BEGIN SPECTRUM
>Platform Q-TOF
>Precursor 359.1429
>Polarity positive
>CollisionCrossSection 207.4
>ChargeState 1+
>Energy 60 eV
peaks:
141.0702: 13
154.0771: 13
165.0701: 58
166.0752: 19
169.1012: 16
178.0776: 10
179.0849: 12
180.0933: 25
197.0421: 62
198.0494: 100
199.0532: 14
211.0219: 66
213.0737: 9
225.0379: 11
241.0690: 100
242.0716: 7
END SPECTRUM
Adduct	[M+H]+
Neutral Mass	358.1351
Formula	C19H22N2O3S
Precursor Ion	C19H23N2O3S+
Name	2-({5,5-dimethyl-4H,5H-naphtho[1,2-b]thiophen-2-yl}formamido)-3-methoxypropanamide
Smiles	COCC(NC(=O)c1cc2c(s1)-c1ccccc1C(C)(C)C2)C(N)=O
